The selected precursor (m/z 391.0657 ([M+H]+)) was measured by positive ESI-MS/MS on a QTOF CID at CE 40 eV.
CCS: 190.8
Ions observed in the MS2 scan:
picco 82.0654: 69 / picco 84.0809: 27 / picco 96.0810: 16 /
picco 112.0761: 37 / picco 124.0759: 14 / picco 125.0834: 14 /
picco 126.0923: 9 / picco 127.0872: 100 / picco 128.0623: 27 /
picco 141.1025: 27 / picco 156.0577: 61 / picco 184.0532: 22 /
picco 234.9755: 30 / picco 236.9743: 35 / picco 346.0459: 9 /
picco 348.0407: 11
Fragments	234.9755 C11H8BrO+, 156.0577 C11H8O+, 141.1025 C7H13N2O+, 128.0623 C10H8+, 127.0872 C6H11N2O+, 112.0761 C6H10NO+, 84.0809 C5H10N+, 82.0654 C5H8N+
Formula	C18H19BrN2O3
Smiles	NC(=O)C1CCN(C(=O)COc2ccc3cc(Br)ccc3c2)CC1
